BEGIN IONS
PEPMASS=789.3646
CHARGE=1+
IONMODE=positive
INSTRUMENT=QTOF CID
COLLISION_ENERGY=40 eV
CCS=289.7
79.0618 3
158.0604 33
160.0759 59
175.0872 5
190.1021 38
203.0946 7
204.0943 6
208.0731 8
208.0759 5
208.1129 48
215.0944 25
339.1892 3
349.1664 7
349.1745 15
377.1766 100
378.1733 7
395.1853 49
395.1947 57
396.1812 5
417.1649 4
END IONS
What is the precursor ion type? [2M+H]+. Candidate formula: C22H23FN4O2. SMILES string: Cc1ccc(-n2cc(C(=O)N3CCC(O)(Cc4ccc(F)cc4)CC3)nn2)cc1.
